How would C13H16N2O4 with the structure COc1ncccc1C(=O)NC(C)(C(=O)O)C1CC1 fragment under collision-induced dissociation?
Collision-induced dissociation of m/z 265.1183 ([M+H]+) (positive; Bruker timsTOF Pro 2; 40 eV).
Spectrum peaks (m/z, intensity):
# MZ	Rel. Int. %
78.0353	18
80.0509	7
106.0300	7
108.0454	6
136.0400	100
Ion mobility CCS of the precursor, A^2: 155.6
